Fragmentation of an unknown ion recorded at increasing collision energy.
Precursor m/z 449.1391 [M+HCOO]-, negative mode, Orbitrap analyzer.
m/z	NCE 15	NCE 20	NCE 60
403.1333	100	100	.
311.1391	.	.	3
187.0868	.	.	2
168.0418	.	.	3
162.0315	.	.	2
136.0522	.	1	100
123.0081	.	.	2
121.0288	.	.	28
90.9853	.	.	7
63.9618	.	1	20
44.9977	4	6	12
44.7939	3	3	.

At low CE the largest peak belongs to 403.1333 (C20H23N2O5S-); by high CE, 136.0522 (C8H8O2-) is largest.
Question: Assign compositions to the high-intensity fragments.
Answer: 403.1333 C20H23N2O5S-; 136.0522 C8H8O2-; 121.0288 C7H5O2-; 63.9618 O2S-
Question: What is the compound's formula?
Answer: C20H24N2O5S
Question: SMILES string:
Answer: COc1ccc(CC(=O)Nc2cc(N3CCCS3(=O)=O)ccc2C)cc1OC
